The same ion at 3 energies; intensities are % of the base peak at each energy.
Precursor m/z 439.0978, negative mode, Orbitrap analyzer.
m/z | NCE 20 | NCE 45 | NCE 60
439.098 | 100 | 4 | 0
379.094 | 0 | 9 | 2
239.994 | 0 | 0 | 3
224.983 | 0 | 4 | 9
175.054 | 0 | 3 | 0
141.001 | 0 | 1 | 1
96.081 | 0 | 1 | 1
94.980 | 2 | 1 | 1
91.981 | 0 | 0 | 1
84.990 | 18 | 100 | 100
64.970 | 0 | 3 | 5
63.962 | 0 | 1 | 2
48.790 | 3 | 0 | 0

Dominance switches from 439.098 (C17H22F3N2O4S2-) to 84.990 (CF3O-) across the collision energy range.
Q: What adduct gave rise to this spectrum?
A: [M-H]-
Q: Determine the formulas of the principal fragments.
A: 84.990 CF3O-
Q: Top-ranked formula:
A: C17H23F3N2O4S2
Q: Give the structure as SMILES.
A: O=S(=O)(NCC1(N2CCSCC2)CCOCC1)c1ccccc1OC(F)(F)F
